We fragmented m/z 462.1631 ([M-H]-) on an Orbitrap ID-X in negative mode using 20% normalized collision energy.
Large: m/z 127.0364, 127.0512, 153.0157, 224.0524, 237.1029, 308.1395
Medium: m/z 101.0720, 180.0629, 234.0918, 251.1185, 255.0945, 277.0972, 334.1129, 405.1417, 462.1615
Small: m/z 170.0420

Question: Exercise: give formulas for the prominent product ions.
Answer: 308.1395 C18H18N3O2-; 237.1029 C15H13N2O-; 127.0512 C5H7N2O2-
Question: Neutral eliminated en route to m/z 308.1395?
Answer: C8H4F2O
Question: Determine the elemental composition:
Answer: C26H23F2N3O3
Question: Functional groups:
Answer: amide; lactam; benzene ring; aryl fluoride
Question: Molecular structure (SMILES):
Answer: CC(NC(=O)Cc1cc(F)cc(F)c1)C(=O)NC1C(=O)N(C)c2ccccc2-c2ccccc21
